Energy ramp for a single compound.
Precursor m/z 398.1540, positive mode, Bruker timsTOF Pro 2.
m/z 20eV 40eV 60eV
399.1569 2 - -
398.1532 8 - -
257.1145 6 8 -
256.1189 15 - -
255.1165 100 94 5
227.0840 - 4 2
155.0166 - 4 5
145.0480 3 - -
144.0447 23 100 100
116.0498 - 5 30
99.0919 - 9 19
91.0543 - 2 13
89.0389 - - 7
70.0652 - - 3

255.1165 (C12H19N2O2S+) dominates at low energy and 144.0447 (C9H6NO+) at high energy.
Question: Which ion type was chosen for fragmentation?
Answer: [M+H]+
Question: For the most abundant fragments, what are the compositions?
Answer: 255.1165 C12H19N2O2S+; 144.0447 C9H6NO+; 116.0498 C8H6N+; 99.0919 C5H11N2+; 91.0543 C7H7+
Question: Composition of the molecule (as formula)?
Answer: C21H23N3O3S
Question: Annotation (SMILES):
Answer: Cc1ccc(S(=O)(=O)N2CCCN(C(=O)c3c[nH]c4ccccc34)CC2)cc1
